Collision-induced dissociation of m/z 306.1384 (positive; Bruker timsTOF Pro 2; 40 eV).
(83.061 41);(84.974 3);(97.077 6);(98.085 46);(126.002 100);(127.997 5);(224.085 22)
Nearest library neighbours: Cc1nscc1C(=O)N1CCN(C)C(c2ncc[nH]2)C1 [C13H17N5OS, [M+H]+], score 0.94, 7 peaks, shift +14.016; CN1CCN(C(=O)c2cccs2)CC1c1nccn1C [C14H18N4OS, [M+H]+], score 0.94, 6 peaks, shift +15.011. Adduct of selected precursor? [M+H]+. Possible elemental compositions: C14H19N5OS (+0.3 ppm), C10H22ClF2N3O3 (-2.1 ppm), C16H20ClN3O (+5.4 ppm); 27 CHNOPSFCl formulas within 10 ppm. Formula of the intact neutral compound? C14H19N5OS. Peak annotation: 126.002 C5H4NOS+, 98.085 C5H10N2+, 83.061 C4H7N2+. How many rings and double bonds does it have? 8. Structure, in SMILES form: Cc1nscc1C(=O)N1CCN(C)C(c2nccn2C)C1.
